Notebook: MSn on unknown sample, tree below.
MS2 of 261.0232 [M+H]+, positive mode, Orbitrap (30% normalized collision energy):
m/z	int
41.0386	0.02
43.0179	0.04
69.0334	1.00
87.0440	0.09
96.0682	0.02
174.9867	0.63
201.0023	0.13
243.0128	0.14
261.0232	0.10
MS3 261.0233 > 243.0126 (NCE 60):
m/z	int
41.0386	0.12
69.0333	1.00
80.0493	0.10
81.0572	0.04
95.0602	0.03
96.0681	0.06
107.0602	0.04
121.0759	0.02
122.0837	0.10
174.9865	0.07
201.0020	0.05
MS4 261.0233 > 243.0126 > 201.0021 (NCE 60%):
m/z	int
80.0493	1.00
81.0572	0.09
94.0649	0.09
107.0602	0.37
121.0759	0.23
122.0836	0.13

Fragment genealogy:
C9H14BrN2O2+ -(H2O)-> C9H12BrN2O+ -(C2H2O)-> C7H10BrN2+
Give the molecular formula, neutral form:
C9H13BrN2O2
Write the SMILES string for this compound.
Cc1nn(C(C)CC(=O)O)c(C)c1Br
